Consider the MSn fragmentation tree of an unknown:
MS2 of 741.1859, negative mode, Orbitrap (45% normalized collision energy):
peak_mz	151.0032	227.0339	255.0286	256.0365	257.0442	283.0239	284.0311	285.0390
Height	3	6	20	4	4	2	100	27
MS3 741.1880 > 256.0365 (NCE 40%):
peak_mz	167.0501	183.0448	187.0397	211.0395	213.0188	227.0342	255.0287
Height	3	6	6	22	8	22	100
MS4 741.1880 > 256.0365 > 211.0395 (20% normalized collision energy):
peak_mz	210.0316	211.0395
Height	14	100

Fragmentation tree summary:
C32H37O20- -(C18H29O15)-> C14H8O5- -(CHO2)-> C13H7O3-
Determine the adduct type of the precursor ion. [M-H]-
Empirical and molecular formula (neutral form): C32H38O20
Structural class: Phenylpropanoids and polyketides > Flavonoids > Flavonoid glycosides
Suggested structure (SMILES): O=c1c(OC2OC(CO)C(O)C(OC3OC(CO)C(O)C(O)C3OC3OCC(O)C(O)C3O)C2O)c(-c2ccc(O)cc2)oc2cc(O)cc(O)c12
